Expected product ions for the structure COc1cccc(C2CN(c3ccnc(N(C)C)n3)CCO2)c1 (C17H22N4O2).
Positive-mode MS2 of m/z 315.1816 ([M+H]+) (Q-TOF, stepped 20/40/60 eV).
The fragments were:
strong (>30%): 315.182
medium (5-30%): 244.145 122.072 165.114
weak (<5%): 151.099 255.125 95.061 271.156 121.065 226.101 229.122 227.117 269.140
CCS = 178.8
